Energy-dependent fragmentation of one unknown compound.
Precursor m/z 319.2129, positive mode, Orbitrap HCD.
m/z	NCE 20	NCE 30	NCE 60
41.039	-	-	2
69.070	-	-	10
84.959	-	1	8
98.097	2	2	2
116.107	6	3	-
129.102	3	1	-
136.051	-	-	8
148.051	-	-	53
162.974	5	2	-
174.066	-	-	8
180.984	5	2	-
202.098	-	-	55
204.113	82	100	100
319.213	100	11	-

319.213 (C17H27N4O2+) is most intense at low collision energy but is overtaken by 204.113 (C11H14N3O+) at high collision energy.
{"adduct": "[M+H]+", "fragments": "204.113 C11H14N3O+; 202.098 C11H12N3O+; 148.051 C7H6N3O+", "formula": "C17H26N4O2", "smiles": "CCC1(O)CCN(C(=O)Nc2ccc(N3CCCCC3)nc2)C1"}
